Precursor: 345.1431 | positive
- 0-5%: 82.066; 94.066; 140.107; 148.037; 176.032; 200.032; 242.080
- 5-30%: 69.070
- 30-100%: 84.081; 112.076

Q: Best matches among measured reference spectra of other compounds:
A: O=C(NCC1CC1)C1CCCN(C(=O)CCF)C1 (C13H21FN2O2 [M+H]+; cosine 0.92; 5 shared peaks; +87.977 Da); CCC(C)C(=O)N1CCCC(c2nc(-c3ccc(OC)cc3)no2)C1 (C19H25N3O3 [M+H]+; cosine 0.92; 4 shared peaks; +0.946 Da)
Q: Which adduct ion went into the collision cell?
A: [M+H]+
Q: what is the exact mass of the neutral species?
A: 344.1348
Q: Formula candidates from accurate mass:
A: C13H29ClN2O2S2 (-0.2 ppm), C16H19F3N2O3 (+3.0 ppm), C21H22ClFO (+4.4 ppm), C10H22ClFN6O4 (-4.9 ppm), C11H20N8O3S (-6.1 ppm); 71 CHNOPSFCl formulas within 10 ppm
Q: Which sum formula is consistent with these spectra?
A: C16H19F3N2O3
Q: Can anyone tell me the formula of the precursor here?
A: C16H20F3N2O3+
Q: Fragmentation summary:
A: 112.076 C6H10NO+, 84.081 C5H10N+, 69.070 C5H9+
Q: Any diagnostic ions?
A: 84.081 = tetrahydropyridinium (piperidine type)
Q: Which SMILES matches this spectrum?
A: CCC(=O)N1CCCC(C(=O)Nc2cc(C(F)(F)F)ccc2O)C1
Q: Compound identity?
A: N-[2-hydroxy-5-(trifluoromethyl)phenyl]-1-propanoylpiperidine-3-carboxamide
Q: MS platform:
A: Bruker timsTOF Pro 2
Q: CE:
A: 60 eV
Q: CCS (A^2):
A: 178.7
